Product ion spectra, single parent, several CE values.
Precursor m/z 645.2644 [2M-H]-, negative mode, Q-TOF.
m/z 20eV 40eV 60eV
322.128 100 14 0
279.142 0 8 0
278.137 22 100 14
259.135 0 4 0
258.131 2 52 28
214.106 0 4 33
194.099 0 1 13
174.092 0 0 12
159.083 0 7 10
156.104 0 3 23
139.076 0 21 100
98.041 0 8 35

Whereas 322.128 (C14H19F3NO4-) is the most intense fragment under gentle conditions, 139.076 (C8H11O2-) prevails under harsh ones.
Annotated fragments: 322.128 C14H19F3NO4-, 278.137 C13H19F3NO2-, 258.131 C13H18F2NO2-, 174.092 C11H12NO-, 156.104 C8H14NO2-, 139.076 C8H11O2-. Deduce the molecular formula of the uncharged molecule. C14H20F3NO4. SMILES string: CC1OC(C)C(C(=O)N2CCC(C(=O)O)(C(F)(F)F)C2)C1C.
